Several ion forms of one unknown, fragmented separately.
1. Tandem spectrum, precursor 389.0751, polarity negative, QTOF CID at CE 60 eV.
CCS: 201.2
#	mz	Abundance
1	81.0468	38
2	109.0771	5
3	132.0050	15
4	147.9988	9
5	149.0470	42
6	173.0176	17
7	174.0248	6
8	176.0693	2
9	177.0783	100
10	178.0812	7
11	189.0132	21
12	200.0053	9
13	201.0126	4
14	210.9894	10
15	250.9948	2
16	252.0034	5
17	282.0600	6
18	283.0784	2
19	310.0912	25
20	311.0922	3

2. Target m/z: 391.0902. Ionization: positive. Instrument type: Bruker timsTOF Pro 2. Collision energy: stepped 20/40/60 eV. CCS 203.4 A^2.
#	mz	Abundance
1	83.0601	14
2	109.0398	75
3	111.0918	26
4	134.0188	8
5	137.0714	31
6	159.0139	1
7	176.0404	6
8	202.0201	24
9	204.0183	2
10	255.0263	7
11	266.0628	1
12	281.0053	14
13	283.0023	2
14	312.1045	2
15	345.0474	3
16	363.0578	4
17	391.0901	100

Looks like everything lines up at 390.0824 from 389.0751 as [M-H]-; 390.0829 from 391.0902 as [M+H]+ neutral.
formula	C17H18N4O3S2
fragments	from the [M+H]+ precursor, 202.0201 C10H6N2OS+; 137.0714 C7H9N2O+; 111.0918 C6H11N2+; 109.0398 C5H5N2O+; 83.0601 C4H7N2+
smiles	CCn1nc(C)cc1C(=O)Nc1nc(-c2ccc(S(C)(=O)=O)cc2)cs1
